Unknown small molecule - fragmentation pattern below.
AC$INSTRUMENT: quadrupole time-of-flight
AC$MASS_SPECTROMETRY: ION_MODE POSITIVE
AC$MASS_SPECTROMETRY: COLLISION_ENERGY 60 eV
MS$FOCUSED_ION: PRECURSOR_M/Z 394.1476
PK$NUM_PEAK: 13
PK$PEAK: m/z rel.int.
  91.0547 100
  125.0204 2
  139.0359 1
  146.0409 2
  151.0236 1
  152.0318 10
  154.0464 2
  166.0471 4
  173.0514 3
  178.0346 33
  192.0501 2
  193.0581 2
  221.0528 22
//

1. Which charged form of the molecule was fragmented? [M+H]+
2. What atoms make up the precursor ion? C21H18F2N5O+
3. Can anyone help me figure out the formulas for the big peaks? 221.0528 C11H7F2N2O+; 178.0346 C9H4F2N2+; 91.0547 C7H7+
4. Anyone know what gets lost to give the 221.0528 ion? C10H11N3
5. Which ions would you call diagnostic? 91.0547 = benzyl/tropylium
6. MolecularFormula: C21H17F2N5O
7. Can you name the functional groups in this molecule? amide, benzene ring, pyrazole, aryl fluoride
8. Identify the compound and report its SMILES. C(=O)(Nc1cnn(Cc2ccccc2)c1)c1cc(C)n(-c2ccc(F)cc2F)n1
